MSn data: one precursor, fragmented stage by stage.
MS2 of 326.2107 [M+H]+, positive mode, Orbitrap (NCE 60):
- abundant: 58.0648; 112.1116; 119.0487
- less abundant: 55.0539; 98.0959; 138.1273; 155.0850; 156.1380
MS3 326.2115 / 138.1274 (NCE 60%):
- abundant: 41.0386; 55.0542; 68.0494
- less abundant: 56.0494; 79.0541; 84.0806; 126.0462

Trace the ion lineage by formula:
C21H28NO2+, minus C12H12O2 gives C9H16N+
formula: C21H27NO2
smiles: C1CCCCCN1CC(O)COc1ccccc1-c1ccccc1
